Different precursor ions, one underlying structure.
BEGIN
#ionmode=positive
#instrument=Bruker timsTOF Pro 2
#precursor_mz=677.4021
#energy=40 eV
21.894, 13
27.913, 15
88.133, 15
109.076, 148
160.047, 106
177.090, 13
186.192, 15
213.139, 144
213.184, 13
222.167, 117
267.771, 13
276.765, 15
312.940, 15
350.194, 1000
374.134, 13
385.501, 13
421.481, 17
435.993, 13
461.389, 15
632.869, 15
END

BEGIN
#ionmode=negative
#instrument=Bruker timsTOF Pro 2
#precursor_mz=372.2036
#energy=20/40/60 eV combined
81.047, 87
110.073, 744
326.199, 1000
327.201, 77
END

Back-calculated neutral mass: 327.2064 from 677.4021 as [2M+Na]+; 327.2054 from 372.2036 as [M+HCOO]-.
{"formula": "C18H25N5O", "fragments": "from the [M+HCOO]- precursor, 326.199 C18H24N5O-; 110.073 C5H8N3-; 81.047 C4H5N2-", "smiles": "Cc1cc(CNC(=O)NCC2CN(C)CC2c2ccccc2)[nH]n1"}
